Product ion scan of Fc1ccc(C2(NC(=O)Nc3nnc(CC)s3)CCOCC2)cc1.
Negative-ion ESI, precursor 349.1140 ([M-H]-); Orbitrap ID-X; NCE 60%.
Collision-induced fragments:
40.0062 3
41.0140 22
57.9752 81
67.0296 9
72.9860 100
128.0282 61
